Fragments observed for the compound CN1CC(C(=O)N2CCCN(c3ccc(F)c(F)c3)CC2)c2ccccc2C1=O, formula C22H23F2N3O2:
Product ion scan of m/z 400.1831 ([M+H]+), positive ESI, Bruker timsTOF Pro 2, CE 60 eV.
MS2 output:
89.039 : 100%; 145.029 : 64%; 119.050 : 45%; 117.034 : 37%; 91.055 : 26%; 160.076 : 23%; 146.061 : 21%; 188.071 : 18%
CCS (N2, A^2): 184.6
